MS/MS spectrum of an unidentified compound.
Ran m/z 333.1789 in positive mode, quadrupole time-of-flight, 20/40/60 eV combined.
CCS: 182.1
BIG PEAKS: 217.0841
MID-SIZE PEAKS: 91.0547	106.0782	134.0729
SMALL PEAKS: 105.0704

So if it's [M+H]+, the molecule itself is 333.1789 - 1.0073 = 332.1716 Da.
The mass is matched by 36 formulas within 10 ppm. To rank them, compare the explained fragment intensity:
C16H23F3N2O2 +1.4 ppm, 100%
C14H20N8O2 +2.1 ppm, 100%
C18H24N2O4 -6.0 ppm, 100%
C12H19F3N8 +9.5 ppm, 100%
Fragment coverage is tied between C16H23F3N2O2 and C14H20N8O2; the assignment is C16H23F3N2O2 (+1.4 ppm, RDBE 5).
Subformula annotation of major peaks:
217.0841 C11H12F3O+, loss of C5H12N2O
134.0729 C9H10O+, loss of C7H14F3N2O
106.0782 C8H10+, loss of C8H14F3N2O2
91.0547 C7H7+, loss of C9H17F3N2O2; benzyl/tropylium
The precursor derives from 2-amino-N-{[3,5-dimethyl-4-(2,2,2-trifluoroethoxy)phenyl]methyl}-N,2-dimethylpropanamide (C16H23F3N2O2), SMILES Cc1cc(CN(C)C(=O)C(C)(C)N)cc(C)c1OCC(F)(F)F.
